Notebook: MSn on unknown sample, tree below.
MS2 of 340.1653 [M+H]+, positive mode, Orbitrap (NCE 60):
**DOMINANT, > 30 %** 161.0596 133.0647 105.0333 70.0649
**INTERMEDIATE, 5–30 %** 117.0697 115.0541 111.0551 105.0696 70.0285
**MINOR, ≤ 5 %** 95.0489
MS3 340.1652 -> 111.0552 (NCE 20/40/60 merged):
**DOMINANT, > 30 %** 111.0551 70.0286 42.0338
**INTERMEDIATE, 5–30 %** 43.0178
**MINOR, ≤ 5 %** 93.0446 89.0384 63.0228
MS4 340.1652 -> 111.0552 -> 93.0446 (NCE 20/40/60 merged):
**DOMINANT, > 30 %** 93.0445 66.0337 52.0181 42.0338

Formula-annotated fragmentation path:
C19H22N3O3+ -(C14H15NO2)-> C5H7N2O+ -(H2O)-> C5H5N2+
So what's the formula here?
C19H21N3O3
Inferred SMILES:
Cc1nccc(OC2CCN(C(=O)CCC(=O)c3ccccc3)C2)n1
Best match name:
1-{3-[(2-methylpyrimidin-4-yl)oxy]pyrrolidin-1-yl}-4-phenylbutane-1,4-dione
